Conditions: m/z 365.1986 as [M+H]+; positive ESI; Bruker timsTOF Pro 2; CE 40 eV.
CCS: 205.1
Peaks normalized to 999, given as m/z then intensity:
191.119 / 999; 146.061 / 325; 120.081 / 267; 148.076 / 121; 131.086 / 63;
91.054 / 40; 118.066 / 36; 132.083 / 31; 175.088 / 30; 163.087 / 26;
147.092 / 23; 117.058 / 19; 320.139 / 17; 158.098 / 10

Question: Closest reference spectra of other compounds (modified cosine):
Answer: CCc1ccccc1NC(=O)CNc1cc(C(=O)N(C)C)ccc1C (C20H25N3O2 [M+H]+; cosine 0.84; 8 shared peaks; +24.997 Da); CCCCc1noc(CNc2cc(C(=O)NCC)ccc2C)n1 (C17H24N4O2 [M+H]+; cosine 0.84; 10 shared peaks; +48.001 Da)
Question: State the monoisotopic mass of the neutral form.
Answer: 364.1899
Question: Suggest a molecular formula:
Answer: C21H24N4O2
Question: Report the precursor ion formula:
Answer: C21H25N4O2+
Question: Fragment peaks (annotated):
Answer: 191.119 C11H15N2O+, 148.076 C9H10NO+, 146.061 C9H8NO+, 120.081 C8H10N+, 91.054 C7H7+
Question: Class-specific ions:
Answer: 91.054 = benzyl/tropylium
Question: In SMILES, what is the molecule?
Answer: CCNC(=O)c1ccc(NCc2nc(-c3ccc(CC)cc3)no2)c(C)c1
